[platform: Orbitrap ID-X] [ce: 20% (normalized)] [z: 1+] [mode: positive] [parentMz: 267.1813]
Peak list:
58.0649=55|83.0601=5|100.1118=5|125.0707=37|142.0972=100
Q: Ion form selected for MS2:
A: [M+H]+
Q: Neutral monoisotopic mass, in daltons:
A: 266.1743
Q: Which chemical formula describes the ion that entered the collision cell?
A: C13H23N4O2+
Q: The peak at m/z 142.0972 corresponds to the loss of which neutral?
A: C7H11NO
Q: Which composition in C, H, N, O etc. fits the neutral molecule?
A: C13H22N4O2
Q: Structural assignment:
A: Cc1nc(C(C)(C)NC(=O)NCC2CCCC2)no1
